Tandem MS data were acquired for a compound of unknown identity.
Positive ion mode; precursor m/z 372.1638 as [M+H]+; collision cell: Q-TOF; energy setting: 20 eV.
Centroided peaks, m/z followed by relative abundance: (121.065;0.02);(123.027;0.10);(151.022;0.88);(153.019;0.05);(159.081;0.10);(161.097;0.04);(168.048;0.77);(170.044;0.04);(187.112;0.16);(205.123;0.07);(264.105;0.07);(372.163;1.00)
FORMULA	C21H25NO3S
SMILES	COc1ccc(C2(CNC(=O)c3sccc3C3CC3)CCOCC2)cc1
